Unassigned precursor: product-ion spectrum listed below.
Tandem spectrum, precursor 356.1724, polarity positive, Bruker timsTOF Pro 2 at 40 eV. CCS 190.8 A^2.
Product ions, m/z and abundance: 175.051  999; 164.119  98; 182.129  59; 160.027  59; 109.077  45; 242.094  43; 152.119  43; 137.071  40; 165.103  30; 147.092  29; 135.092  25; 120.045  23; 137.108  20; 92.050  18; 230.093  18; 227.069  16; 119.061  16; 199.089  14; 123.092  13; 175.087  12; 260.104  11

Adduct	[M+H]+
Formula	C18H21N5O3
Smiles	COc1cccc2c(C(=O)NC3CCOC3c3cnn(C)c3C)n[nH]c12
